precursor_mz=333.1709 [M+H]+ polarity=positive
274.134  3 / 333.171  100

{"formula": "C20H20N4O", "precursor_ion": "C20H21N4O+", "groups": "amide, benzene ring, imidazole", "smiles": "Cc1ccc(-c2nc3n(C)c4ccccc4n3c2CCC(N)=O)cc1", "instrument": "Orbitrap ID-X", "collision_energy": "15% (normalized)"}
